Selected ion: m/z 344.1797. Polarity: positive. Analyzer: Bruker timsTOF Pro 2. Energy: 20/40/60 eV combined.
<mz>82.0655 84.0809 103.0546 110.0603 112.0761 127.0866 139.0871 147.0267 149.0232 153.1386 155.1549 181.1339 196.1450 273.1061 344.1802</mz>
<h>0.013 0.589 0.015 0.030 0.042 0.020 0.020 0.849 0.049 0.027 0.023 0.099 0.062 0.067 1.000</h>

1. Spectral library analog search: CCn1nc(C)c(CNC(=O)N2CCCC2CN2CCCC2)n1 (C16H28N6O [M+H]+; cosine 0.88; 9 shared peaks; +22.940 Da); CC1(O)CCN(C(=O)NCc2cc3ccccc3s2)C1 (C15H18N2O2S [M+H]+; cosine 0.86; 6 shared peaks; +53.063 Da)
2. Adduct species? [M+H]+
3. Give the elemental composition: C19H25N3OS
4. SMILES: O=C(NCc1csc2ccccc12)N1CCCC(N2CCCC2)C1
5. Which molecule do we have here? N-[(1-benzothiophen-3-yl)methyl]-3-(pyrrolidin-1-yl)piperidine-1-carboxamide
